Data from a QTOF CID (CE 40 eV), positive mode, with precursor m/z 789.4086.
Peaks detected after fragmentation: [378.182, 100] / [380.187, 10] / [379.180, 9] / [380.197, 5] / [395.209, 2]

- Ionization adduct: [2M+H]+
- From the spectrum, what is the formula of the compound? C22H26N4O3
- Write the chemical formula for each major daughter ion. 380.197 C22H26N3O3+, 378.182 C22H24N3O3+
- Putative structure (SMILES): c1cc(C(C)C)ccc1C(N)CNC(=O)c1ccc2c(=O)n(CC)c(=O)[nH]c2c1
